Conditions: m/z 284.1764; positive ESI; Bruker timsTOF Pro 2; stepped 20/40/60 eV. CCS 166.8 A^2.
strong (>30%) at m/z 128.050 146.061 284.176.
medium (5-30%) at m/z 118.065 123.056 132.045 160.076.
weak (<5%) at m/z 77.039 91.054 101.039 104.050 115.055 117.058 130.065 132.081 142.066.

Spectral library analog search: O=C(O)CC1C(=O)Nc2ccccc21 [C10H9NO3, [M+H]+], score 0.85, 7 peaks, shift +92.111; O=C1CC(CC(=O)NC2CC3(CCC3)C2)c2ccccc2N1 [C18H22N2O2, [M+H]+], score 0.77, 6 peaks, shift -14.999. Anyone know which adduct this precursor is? [M+H]+. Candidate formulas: C17H21N3O (+2.3 ppm), C11H23F2N3O3 (-5.7 ppm), C14H25N3OS (-9.6 ppm); 14 CHNOPSFCl formulas within 10 ppm. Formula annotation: C17H21N3O. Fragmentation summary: 160.076 C10H10NO+, 146.061 C9H8NO+, 142.066 C10H8N+, 132.045 C8H6NO+, 128.050 C9H6N+, 123.056 C6H7N2O+, 118.065 C8H8N+, 101.039 C8H5+. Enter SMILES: Cc1cc(C(=O)N2CCCC(C)c3ccccc32)n(C)n1.
